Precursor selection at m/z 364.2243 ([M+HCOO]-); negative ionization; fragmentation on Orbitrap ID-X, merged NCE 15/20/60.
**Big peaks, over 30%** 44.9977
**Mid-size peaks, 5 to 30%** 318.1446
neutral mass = 319.2260
precursor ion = C19H30N3O4-
formula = C18H29N3O2
groups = urea
smiles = CCCc1nc(C)c(CNC(=O)NC2CC2C2CCCCC2)o1
name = 3-[(1R,2S)-2-cyclohexylcyclopropyl]-1-[(4-methyl-2-propyl-1,3-oxazol-5-yl)methyl]urea
